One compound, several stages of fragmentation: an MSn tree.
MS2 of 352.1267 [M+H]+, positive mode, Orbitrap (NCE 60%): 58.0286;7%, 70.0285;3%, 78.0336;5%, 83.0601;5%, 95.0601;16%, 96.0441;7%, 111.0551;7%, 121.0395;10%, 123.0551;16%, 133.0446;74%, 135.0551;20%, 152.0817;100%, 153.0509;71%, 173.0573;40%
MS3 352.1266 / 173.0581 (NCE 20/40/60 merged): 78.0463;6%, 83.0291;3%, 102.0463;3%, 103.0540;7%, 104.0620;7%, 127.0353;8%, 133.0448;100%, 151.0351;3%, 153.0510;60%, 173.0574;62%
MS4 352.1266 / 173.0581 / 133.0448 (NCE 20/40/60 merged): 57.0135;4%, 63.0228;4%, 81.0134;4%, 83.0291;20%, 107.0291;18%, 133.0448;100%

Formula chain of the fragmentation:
C17H17F3N3O2+, minus C8H9N3O2 gives C9H8F3+, minus F2H2 gives C9H6F+
What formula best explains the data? C17H16F3N3O2. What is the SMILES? CNC(=O)c1ccc(NC(=O)C(C)c2ccc(C(F)(F)F)cc2)nc1.
